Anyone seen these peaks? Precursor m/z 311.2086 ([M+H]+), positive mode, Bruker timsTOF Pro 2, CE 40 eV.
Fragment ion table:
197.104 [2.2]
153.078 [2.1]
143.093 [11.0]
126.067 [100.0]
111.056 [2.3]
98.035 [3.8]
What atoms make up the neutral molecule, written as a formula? C15H26N4O3. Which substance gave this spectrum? 2-(cycloheptyloxy)-N-[3-(5-oxo-2,5-dihydro-1H-1,2,4-triazol-3-yl)propyl]propanamide. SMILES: CC(OC1CCCCCC1)C(=O)NCCCc1nc(=O)[nH][nH]1.
